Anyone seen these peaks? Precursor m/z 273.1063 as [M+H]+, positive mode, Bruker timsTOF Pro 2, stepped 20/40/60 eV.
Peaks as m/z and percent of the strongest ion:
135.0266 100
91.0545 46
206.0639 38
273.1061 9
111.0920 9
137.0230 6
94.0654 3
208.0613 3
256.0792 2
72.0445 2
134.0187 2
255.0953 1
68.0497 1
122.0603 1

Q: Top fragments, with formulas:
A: 206.0639 C11H12NOS+; 135.0266 C8H7S+; 91.0545 C7H7+
Q: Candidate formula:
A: C15H16N2OS
Q: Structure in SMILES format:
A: O=C(NCCn1cccc1)C1CSc2ccccc21
Q: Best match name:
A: N-[2-(1H-pyrrol-1-yl)ethyl]-2,3-dihydro-1-benzothiophene-3-carboxamide
